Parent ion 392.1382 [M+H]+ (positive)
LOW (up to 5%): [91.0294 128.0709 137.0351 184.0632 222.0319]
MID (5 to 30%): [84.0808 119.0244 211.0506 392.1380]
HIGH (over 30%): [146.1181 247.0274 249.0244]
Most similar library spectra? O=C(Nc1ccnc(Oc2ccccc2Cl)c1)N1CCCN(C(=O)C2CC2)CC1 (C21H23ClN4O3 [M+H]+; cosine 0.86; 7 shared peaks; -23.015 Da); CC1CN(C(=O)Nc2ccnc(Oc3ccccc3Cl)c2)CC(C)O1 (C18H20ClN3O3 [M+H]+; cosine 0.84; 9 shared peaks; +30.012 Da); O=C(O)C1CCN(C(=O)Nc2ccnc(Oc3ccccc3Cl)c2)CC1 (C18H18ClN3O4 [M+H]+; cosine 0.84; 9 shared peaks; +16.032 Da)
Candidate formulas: C19H22ClN3O4 (+2.7 ppm), C14H23Cl2N7O2 (+4.8 ppm), C11H23F2N5O6S (-7.1 ppm), C13H21N5O9 (-7.7 ppm); 123 CHNOPSFCl formulas within 10 ppm
Q: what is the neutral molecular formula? C19H22ClN3O4
Major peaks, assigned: 247.0274 C12H8ClN2O2+, 211.0506 C12H7N2O2+, 146.1181 C7H16NO2+, 119.0244 C6H3N2O+, 84.0808 C5H10N+
Can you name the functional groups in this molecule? alcohol; urea; benzene ring; pyridine; piperidine; aryl chloride
Best-matching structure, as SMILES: O=C(Nc1ccnc(Oc2ccccc2Cl)c1)N1CCCC(OCCO)C1
Instrument: Bruker timsTOF Pro 2
Which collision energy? 20/40/60 eV combined
Collision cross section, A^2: 190.2
